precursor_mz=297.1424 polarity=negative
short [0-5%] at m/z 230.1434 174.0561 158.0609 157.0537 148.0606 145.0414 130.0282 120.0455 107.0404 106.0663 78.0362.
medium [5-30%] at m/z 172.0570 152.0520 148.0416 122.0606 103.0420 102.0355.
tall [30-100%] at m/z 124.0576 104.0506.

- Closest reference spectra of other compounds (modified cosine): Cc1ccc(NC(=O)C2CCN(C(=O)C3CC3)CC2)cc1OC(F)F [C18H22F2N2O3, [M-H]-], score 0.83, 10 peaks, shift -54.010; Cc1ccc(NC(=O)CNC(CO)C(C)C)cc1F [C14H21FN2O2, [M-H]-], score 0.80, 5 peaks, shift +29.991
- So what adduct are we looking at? [M-H]-
- Which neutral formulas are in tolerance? C15H20F2N2O2 (+1.3 ppm), C9H22N4O7 (+2.8 ppm), C14H25ClF2O2 (-4.8 ppm), C15H23FN2OS (-6.2 ppm), C21H18N2 (+9.0 ppm); 25 CHNOPSFCl formulas within 10 ppm
- Molecular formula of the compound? C15H20F2N2O2
- Precursor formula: C15H19F2N2O2-
- Name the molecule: N-[3-(difluoromethoxy)-4-methylphenyl]-2-ethylpyrrolidine-3-carboxamide
- Assigned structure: c1(OC(F)F)cc(NC(=O)C2CCNC2CC)ccc1C
- Instrument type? Bruker timsTOF Pro 2
- Which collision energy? 60 eV
- Collision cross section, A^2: 170.8
